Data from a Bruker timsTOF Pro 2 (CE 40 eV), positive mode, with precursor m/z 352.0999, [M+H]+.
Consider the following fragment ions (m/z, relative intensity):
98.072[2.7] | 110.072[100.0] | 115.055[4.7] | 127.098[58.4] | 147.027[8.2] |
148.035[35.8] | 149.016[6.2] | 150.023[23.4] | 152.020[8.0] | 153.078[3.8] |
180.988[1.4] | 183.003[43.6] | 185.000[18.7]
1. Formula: C15H18ClN5OS
2. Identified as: 1-(6-chloro-3,4-dihydro-2H-1-benzothiopyran-4-yl)-3-[(5-ethyl-1H-1,2,4-triazol-3-yl)methyl]urea
3. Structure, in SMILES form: CCc1nc(CNC(=O)NC2CCSc3ccc(Cl)cc32)n[nH]1
